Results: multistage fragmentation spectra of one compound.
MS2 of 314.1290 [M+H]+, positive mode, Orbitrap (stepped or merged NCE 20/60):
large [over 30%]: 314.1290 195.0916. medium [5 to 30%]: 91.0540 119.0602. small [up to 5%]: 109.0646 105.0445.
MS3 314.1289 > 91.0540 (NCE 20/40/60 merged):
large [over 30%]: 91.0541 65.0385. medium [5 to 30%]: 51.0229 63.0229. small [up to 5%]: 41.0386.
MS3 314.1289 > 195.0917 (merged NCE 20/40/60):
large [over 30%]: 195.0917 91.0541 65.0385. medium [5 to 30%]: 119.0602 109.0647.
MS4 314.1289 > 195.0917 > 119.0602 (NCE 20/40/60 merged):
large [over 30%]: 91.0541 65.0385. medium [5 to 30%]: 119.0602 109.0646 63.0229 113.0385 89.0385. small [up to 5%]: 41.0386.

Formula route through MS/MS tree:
C20H16N3O+ -(C13H9N3O)-> C7H7+
C20H16N3O+ -(C7H5NO)-> C13H11N2+ -(C6H4)-> C7H7N2+
Question: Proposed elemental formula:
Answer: C20H15N3O
Question: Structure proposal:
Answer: Cc1ccc(-n2c(-c3cccnc3)nc3ccccc3c2=O)cc1
